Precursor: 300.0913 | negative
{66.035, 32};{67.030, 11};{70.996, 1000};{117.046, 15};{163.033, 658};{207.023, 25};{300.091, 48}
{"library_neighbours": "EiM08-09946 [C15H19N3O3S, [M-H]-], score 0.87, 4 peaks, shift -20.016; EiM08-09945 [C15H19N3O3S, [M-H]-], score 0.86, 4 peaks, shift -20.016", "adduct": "[M-H]-", "neutral_mass": "301.0997", "formula": "C14H15N5OS", "fragments": "163.033 C8H7N2S-, 66.035 C4H4N-", "smiles": "Cc1nc(-n2cccc2)sc1C(=O)NCCn1cccn1", "instrument": "Orbitrap ID-X, MSn scans merged into one pseudo-MS2", "collision_energy": "stepped or merged NCE 20/30/40/60"}
